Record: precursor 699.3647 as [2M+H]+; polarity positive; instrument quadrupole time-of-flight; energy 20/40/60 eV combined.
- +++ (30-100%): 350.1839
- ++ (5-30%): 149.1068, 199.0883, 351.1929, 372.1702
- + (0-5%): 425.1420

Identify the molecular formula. C21H23N3O2. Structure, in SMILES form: Cc1cc(C)n(-c2ccc(C(=O)N3CCCC3c3ccc(C)o3)cc2)n1.
